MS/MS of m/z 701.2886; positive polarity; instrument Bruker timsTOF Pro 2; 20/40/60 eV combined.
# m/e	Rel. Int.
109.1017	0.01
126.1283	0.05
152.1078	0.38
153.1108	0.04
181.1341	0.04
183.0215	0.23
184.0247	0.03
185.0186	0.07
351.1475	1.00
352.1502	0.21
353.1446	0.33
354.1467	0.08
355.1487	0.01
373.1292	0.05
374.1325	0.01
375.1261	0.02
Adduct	[2M+H]+
Formula	C18H23ClN2O3
Fragments	351.1475 C18H24ClN2O3+, 183.0215 C9H8ClO2+, 152.1078 C9H14NO+
Smiles	O=C(NCc1cc(Cl)c2c(c1)OCCO2)N1CCC2(CCCC2)C1
